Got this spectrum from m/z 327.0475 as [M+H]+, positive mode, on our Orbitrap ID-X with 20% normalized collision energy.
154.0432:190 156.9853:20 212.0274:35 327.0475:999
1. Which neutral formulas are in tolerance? C12H14Cl2F2N2O2 (+0.6 ppm), C13H12ClFN4OS (-0.7 ppm), C10H10ClF3N4O3 (+2.7 ppm), C12H10F4O6 (-3.5 ppm), C8H7ClF4N8 (-4.9 ppm); 57 CHNOPSFCl formulas within 5 ppm
2. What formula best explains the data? C13H12ClFN4OS
3. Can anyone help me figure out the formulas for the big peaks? 212.0274 C10H8ClFNO+, 154.0432 C6H8N3S+
4. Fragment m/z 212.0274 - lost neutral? C3H5N3S
5. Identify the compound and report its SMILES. Cc1nnc(N2CC(NC(=O)c3cc(F)cc(Cl)c3)C2)s1
6. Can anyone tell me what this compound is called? 3-Chloro-5-fluoro-N-[1-(5-methyl-1,3,4-thiadiazol-2-yl)azetidin-3-yl]benzamide
